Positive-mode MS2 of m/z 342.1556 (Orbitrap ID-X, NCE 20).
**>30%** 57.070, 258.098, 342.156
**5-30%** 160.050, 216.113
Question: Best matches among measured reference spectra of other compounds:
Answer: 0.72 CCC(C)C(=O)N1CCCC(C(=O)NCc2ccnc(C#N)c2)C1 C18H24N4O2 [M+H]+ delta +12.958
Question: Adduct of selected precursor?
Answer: [M+H]+
Question: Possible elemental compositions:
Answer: C9H20F5N5O3 (-0.9 ppm), C17H19N5O3 (-1.4 ppm), C14H25F2NO4S (+3.2 ppm), C14H28FNO3S2 (-3.3 ppm); 23 CHNOPSFCl formulas within 5 ppm
Question: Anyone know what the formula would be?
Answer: C17H19N5O3
Question: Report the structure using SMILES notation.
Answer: Cc1cc(=O)nc(-n2nc(-c3ccco3)cc2NC(=O)C(C)(C)C)[nH]1
